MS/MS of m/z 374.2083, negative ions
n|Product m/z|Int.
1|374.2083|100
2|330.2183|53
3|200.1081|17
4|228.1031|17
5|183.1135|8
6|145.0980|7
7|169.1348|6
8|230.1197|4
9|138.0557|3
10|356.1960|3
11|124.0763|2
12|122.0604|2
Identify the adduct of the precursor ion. [M-H]-
Write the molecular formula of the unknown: C20H29N3O4
Parent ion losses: CO2 (carbon dioxide) to 330.2183
SMILES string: Cc1cc(C)c(N2CC(C(=O)N(CCN(C)C)CC(=O)O)CC2=O)c(C)c1
Instrument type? Bruker timsTOF Pro 2
Collision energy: 20 eV
Collision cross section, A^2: 211.2
